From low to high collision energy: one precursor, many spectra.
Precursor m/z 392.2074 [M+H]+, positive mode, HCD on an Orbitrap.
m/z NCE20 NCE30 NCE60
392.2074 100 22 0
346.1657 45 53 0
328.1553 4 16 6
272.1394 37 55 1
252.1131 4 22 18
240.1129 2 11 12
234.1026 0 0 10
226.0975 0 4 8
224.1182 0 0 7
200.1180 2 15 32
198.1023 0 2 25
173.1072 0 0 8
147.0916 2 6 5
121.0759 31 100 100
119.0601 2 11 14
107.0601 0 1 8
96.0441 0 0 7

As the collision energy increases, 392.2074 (C22H26N5O2+) gives way to 121.0759 (C7H9N2+) as the dominant ion.
Assigned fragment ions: 346.1657 C20H20N5O+; 328.1553 C20H18N5+; 272.1394 C15H18N3O2+; 252.1131 C15H14N3O+; 240.1129 C14H14N3O+; 200.1180 C12H14N3+; 198.1023 C12H12N3+; 121.0759 C7H9N2+. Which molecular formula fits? C22H25N5O2. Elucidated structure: CCOC(=O)c1nc2cc(C)c(C)cc2nc1N1CCN(c2ccccn2)CC1. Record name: ETHYL 6,7-DIMETHYL-3-[4-(PYRIDIN-2-YL)PIPERAZIN-1-YL]QUINOXALINE-2-CARBOXYLATE.
